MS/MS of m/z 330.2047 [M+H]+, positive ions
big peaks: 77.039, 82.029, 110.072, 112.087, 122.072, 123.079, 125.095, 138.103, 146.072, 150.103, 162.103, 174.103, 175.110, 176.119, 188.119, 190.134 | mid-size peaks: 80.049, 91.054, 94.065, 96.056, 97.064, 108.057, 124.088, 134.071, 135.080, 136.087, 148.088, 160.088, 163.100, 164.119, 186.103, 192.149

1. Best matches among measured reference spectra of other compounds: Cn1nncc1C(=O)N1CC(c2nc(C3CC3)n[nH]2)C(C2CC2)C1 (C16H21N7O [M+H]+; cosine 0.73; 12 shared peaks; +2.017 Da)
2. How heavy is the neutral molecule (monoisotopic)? 329.1964
3. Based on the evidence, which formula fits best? C16H23N7O
4. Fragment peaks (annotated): 188.119 C11H14N3+, 176.119 C10H14N3+, 162.103 C9H12N3+
5. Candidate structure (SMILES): CC(C)c1n[nH]c(C2CN(C(=O)c3cnnn3C)CC2C2CC2)n1
6. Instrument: Bruker timsTOF Pro 2
7. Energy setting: 60 eV
8. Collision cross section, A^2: 182.1
